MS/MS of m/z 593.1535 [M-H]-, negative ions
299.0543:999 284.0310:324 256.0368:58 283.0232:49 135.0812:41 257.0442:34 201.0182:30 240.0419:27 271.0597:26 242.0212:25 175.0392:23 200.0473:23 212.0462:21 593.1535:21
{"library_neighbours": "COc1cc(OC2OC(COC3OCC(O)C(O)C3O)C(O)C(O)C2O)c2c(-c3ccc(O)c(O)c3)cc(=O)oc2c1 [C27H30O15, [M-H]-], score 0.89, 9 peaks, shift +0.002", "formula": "C27H30O15", "fragments": "299.0543 C16H11O6-; 284.0310 C15H8O6-; 283.0232 C15H7O6-; 257.0442 C14H9O5-; 256.0368 C14H8O5-", "np_class": "Shikimates and Phenylpropanoids / Coumarins", "smiles": "COc1cc(OC2OC(COC3OCC(O)(CO)C3O)C(O)C(O)C2O)c2c(-c3ccc(O)c(O)c3)cc(=O)oc2c1", "main_family": "Rubiaceae", "instrument": "Orbitrap ID-X", "collision_energy": "merged NCE 20/30/60"}
